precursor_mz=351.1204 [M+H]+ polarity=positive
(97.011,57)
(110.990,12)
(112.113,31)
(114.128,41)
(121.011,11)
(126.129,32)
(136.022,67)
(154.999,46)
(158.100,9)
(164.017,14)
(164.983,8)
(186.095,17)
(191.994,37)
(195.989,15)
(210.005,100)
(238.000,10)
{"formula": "C17H22N2O2S2", "precursor_ion": "C17H23N2O2S2+", "groups": "amide, thioether, thiophene", "smiles": "CC1CCCN(C(=O)CSCc2cc(-c3cccs3)on2)CC1", "instrument": "Bruker timsTOF Pro 2", "collision_energy": "40 eV", "ccs": "183.6"}
